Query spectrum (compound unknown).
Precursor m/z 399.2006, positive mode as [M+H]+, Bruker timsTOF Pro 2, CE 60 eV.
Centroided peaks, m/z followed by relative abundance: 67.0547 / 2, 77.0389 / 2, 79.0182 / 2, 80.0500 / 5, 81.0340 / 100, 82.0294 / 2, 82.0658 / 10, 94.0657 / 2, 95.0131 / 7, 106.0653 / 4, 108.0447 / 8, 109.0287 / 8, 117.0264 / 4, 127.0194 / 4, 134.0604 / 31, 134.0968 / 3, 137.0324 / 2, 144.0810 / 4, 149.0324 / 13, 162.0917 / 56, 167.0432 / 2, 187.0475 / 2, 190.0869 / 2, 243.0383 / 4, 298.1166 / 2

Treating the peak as [M+H]+ leaves a neutral of 399.2006 - 1.0073 = 398.1933 Da.
10 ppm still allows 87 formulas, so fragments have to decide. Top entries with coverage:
C20H29F2N2O2P -0.4 ppm, 100%
C19H25F3N4O2 +0.9 ppm, 100%
C14H23FN10O3 -1.4 ppm, 99%
C17H22N10O2 +1.5 ppm, 100%
C15H27N8O3P -2.6 ppm, 99%
Fragment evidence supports C19H25F3N4O2 and C17H22N10O2 equally; accepted formula C19H25F3N4O2 at +0.9 ppm with RDBE 8.
Peak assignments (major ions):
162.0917 C10H12NO+, loss of C9H14F3N3O
149.0324 C5H4F3N2+, loss of C14H22N2O2
134.0604 C8H8NO+, loss of C11H18F3N3O
82.0658 C5H8N+, loss of C14H18F3N3O2
81.0340 C5H5O+, loss of C14H21F3N4O
Fragments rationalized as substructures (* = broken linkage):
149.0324 *C(*)n1ccc(C(F)(F)F)n1
82.0658 *C1CCCN(*)C1
81.0340 *Cc1ccc(*)o1
With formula C19H25F3N4O2, the structure that explains the spectrum is N(CC)(CC)Cc1ccc(C(=O)N2CCCC(n3ccc(C(F)(F)F)n3)C2)o1.
